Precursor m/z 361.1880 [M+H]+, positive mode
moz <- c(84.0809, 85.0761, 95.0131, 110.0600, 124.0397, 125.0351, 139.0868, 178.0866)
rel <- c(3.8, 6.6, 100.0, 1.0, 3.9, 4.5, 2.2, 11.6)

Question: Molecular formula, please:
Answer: C18H24N4O4
Question: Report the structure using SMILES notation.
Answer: CCCc1noc(CCC(=O)NC2CCN(C(=O)c3ccoc3)CC2)n1
Question: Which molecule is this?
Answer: N-[1-(furan-3-carbonyl)piperidin-4-yl]-3-(3-propyl-1,2,4-oxadiazol-5-yl)propanamide
Question: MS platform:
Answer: Bruker timsTOF Pro 2
Question: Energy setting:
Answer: 40 eV
Question: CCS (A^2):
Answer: 179.4
